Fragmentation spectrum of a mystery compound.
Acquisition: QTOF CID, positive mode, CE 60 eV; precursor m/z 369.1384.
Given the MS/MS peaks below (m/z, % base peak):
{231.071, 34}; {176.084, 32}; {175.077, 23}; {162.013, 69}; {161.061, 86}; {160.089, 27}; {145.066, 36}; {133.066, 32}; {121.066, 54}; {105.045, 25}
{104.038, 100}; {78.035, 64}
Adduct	[M+H]+
Neutral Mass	368.1307
Precursor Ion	C19H21N4O2S+
Fragments	162.013 C7H4N3S+, 161.061 C10H9O2+, 78.035 C5H4N+
Formula	C19H20N4O2S
Groups	methoxy, aniline nitrogen, benzene ring, pyridine, pyrrolidine
Smiles	COc1ccc(C2CCCN2c2nnc(-c3ccccn3)s2)c(OC)c1
